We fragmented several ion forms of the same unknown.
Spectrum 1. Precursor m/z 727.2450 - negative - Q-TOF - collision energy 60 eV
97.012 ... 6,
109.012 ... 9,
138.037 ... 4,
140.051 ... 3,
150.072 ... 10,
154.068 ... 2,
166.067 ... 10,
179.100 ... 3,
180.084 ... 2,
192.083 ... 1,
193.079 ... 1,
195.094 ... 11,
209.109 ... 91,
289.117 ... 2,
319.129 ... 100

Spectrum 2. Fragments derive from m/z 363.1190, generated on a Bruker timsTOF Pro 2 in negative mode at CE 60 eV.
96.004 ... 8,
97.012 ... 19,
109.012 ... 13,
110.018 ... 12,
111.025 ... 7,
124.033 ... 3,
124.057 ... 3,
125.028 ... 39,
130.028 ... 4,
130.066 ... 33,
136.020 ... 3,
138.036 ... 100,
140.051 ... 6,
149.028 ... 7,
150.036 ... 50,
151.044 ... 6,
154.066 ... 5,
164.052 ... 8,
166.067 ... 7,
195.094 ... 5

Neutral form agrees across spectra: 364.1261 from 727.2450 as [2M-H]-; 364.1263 from 363.1190 as [M-H]-.
FORMULA	C18H21FN2O3S
FRAGMENTS	from the [2M-H]- precursor, 319.129 C17H20FN2OS-; 209.109 C11H14FN2O-; 195.094 C10H12FN2O-; 166.067 C9H9FNO-; 150.072 C9H9FN-
SMILES	COc1cc(N2CCN(Cc3cc(C(=O)O)sc3C)CC2)ccc1F
